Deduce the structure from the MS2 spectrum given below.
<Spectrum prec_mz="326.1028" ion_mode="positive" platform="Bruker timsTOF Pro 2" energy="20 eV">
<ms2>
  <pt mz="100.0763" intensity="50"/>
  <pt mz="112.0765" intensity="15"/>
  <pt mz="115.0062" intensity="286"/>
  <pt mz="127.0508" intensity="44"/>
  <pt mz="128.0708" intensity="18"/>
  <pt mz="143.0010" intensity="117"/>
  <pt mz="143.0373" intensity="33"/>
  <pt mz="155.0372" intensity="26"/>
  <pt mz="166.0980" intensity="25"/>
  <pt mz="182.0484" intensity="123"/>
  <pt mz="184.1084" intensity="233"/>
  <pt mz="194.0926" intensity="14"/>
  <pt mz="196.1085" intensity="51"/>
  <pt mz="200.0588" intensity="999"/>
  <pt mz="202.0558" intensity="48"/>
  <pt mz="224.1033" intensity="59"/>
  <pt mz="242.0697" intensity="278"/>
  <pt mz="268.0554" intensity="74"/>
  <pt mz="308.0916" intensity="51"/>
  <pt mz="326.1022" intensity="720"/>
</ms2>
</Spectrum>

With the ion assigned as [M+H]+, the free molecule has mass 326.1028 - 1.0073 = 325.0955.
Taking C13H16ClN5O3 from the 63 candidates at 10 ppm (+4.2 ppm error, RDBE 8).
My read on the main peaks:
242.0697 C10H13ClN3O2+, loss of C3H4N2O
224.1033 C10H14N3O3+, loss of C3H3ClN2
200.0588 C8H11ClN3O+, loss of C5H6N2O2
184.1084 C8H14N3O2+, loss of C5H3ClN2O
182.0484 C8H9ClN3+, loss of C5H8N2O3
143.0010 C5H4ClN2O+, loss of C8H13N3O2
115.0062 C4H4ClN2+, loss of C9H13N3O3
Fragment-to-structure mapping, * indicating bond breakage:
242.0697 *C1CN(C(=O)Cn2cc(Cl)cn2)CC(C)O1
224.1033 *CC(=O)N1CC(C)OC(c2nc(C)no2)C1
200.0588 *C(C)CN(*)C(=O)Cn1cc(Cl)cn1
184.1084 *N1CC(C)OC(c2nc(C)no2)C1
Solution: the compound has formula C13H16ClN5O3 and SMILES Cc1noc(C2CN(C(=O)Cn3cc(Cl)cn3)CC(C)O2)n1.
